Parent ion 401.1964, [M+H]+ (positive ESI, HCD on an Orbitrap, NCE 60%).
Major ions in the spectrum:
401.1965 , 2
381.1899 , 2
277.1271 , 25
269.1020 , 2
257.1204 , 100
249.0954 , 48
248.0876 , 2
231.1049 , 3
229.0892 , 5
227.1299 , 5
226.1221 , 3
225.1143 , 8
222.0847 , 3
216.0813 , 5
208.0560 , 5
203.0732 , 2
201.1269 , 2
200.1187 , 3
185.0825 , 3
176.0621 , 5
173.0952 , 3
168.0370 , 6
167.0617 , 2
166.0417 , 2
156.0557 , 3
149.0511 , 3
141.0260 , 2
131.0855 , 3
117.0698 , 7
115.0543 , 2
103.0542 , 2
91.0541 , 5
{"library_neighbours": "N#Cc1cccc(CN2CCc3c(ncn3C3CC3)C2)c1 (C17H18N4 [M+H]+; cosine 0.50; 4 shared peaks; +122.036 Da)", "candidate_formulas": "C14H22F2N10O2 (-1.0 ppm), C13H26F2N6O6 (+2.3 ppm), C22H23F3N4 (+4.1 ppm); 52 CHNOPSFCl formulas within 5 ppm", "formula": "C22H23F3N4", "fragments": "277.1271 C14H15F2N4+; 257.1204 C14H14FN4+; 249.0954 C12H11F2N4+", "smiles": "FC(F)(F)c1c(N2CCC(c3ccccc3)CC2)ccn2c(CC3CC3)nnc12"}
